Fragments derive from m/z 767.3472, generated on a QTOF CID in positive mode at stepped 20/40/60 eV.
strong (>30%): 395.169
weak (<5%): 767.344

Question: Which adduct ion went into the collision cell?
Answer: [2M+Na]+
Question: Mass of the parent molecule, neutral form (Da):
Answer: 372.1798
Question: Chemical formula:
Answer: C19H24N4O4
Question: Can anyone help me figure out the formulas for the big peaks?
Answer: 395.169 C19H24N4NaO4+
Question: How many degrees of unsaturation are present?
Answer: 10
